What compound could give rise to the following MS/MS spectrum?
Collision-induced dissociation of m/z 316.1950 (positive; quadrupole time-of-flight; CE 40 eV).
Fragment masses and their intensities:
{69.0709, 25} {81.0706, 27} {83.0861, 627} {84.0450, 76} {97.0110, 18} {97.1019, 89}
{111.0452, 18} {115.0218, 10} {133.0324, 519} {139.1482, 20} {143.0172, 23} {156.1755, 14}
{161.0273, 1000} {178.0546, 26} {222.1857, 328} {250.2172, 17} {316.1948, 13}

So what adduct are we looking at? [M+H]+. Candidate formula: C16H29NO3S. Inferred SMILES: CC1(C)CC(NC(=O)CC2CCS(=O)(=O)C2)CC(C)(C)C1.
